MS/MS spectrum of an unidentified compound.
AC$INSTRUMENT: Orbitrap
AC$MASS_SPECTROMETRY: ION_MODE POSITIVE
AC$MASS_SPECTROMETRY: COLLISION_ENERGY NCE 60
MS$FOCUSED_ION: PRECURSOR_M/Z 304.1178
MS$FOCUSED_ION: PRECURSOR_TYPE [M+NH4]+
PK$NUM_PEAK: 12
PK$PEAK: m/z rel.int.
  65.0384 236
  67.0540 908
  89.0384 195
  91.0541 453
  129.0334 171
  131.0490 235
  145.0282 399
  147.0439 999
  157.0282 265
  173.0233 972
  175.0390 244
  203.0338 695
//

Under [M+NH4]+, neutral M equals 304.1178 - 18.0338 = 286.0840 Da.
Of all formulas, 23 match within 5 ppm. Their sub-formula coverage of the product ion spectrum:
C14H16F2O2S +0.2 ppm, 86%
C16H14O5 -0.5 ppm, 100%
C7H16FN4O5P -0.9 ppm, 85%
C9H11FN6O4 +4.9 ppm, 90%
Top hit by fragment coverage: C16H14O5 [-0.5 ppm, RDBE 10]
Fragments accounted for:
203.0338 C11H7O4+, loss of C5H11NO
175.0390 C10H7O3+, loss of C6H11NO2
173.0233 C10H5O3+, loss of C6H13NO2
157.0282 C10H5O2+, loss of C6H13NO3
67.0540 C5H7+, loss of C11H11NO5
Annotated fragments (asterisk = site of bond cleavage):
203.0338 *Oc1c2occc2cc2ccc(=O)oc12
Natural-product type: Shikimates and Phenylpropanoids; Coumarins
Which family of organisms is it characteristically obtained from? Apiaceae
Compound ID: Heraclenin; molecular formula C16H14O5; SMILES CC1(C)OC1COc1c2occc2cc2ccc(=O)oc12
